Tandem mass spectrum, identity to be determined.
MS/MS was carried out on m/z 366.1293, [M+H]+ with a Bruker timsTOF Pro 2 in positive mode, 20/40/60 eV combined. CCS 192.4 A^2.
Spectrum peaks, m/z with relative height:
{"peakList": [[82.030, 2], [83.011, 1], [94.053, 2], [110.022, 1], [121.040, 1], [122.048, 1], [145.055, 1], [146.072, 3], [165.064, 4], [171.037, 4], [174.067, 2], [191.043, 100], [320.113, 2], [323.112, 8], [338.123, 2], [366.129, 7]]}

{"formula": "C15H14F3N7O", "smiles": "Cc1nn(CC(F)(F)F)cc1C(=O)Nc1cccc(-n2nnnc2C)c1"}
